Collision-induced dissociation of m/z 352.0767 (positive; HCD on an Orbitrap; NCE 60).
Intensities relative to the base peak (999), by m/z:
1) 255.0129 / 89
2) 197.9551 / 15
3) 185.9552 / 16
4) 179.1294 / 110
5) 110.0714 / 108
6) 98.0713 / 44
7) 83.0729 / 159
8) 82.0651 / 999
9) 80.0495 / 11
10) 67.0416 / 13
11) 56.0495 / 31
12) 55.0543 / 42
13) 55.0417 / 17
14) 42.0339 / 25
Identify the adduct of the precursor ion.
[M+H]+
Determine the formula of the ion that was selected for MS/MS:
C14H19BrN5O+
For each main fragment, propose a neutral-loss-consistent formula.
255.0129 C10H12BrN2O+; 179.1294 C9H15N4+; 110.0714 C5H8N3+; 83.0729 C5H9N+; 82.0651 C5H8N+
Q: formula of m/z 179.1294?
C9H15N4+
Seeing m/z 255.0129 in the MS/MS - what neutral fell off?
C4H7N3
Which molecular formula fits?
C14H18BrN5O
Anyone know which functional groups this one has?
tertiary amine; pyridine; pyrrolidine; aryl bromide
Annotated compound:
3-bromo-4-({1-[(4,5-dimethyl-4H-1,2,4-triazol-3-yl)methyl]pyrrolidin-3-yl}oxy)pyridine
In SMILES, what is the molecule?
Cc1nnc(CN2CCC(Oc3ccncc3Br)C2)n1C
